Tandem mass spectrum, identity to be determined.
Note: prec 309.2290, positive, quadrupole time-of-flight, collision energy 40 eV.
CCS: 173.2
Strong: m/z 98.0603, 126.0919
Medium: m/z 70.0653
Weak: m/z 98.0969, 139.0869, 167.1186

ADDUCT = [M+H]+
FORMULA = C16H28N4O2
SMILES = CN1CCN(C2CCN(CCCN3CCCC3=O)CC2)C1=O
